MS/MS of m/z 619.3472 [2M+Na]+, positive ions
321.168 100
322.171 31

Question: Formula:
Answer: C17H22N4O
Question: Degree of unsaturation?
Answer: 9
Question: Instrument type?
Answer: Bruker timsTOF Pro 2
Question: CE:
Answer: 20/40/60 eV combined
Question: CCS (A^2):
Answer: 256.4
